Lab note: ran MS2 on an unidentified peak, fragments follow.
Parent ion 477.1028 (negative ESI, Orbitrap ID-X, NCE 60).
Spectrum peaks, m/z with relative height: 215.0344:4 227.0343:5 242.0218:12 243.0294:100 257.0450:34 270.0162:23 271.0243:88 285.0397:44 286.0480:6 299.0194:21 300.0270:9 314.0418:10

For [M-H]- the neutral molecule weighs 477.1028 + 1.0073 = 478.1101.
The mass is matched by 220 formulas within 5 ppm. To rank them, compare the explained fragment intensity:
C23H23FO8S +0.6 ppm, 100%
C22H22O12 -2.2 ppm, 100%
C21H17F3N4O6 +0.1 ppm, 97%
C19H19F5N4O3S +0.6 ppm, 97%
Candidate C22H22O12 preferred (-2.2 ppm, RDBE 12); candidates such as C23H23FO8S achieve the same coverage only with more heteroatom kinds.
Which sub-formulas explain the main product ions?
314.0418 C16H10O7-, loss of C6H11O5
300.0270 C15H8O7-, loss of C7H13O5
299.0194 C15H7O7-, loss of C7H14O5
285.0397 C15H9O6-, loss of C7H12O6
271.0243 C14H7O6-, loss of C8H14O6
270.0162 C14H6O6-, loss of C8H15O6
257.0450 C14H9O5-, loss of C8H12O7
Substructures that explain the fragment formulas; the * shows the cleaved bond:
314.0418 *Oc1c(-c2ccc(O)c(OC)c2)oc2cc(O)cc(O)c2c1=O
300.0270 *Oc1cc(-c2oc3cc(O)cc(O)c3c(=O)c2O*)ccc1O
299.0194 *Oc1cc(-c2oc3cc(O)cc(O)c3c(=O)c2O*)ccc1O
Top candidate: isorhamnetin-3-O-glucoside, C22H22O12, SMILES c1(=O)c(OC2OC(CO)C(O)C(O)C2O)c(-c2ccc(O)c(OC)c2)oc2cc(O)cc(O)c12
Stereo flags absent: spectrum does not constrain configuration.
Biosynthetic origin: Shikimates and Phenylpropanoids > Flavonoids
